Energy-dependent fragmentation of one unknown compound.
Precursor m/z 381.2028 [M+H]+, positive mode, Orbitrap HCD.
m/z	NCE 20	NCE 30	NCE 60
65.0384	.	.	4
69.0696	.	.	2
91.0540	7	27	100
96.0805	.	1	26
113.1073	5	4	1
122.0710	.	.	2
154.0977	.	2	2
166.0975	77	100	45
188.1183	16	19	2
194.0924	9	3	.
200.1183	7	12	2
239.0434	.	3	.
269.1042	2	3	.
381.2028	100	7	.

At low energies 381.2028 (C20H25N6O2+) dominates the spectrum; 91.0540 (C7H7+) does so at high energies.
- Product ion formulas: 200.1183 C12H14N3+, 188.1183 C11H14N3+, 166.0975 C8H12N3O+, 91.0540 C7H7+
- Which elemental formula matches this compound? C20H24N6O2
- Elucidated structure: Cc1cc(NC(=O)Cn2nc3n(c2=O)CCCCC3)n(Cc2ccccc2)n1
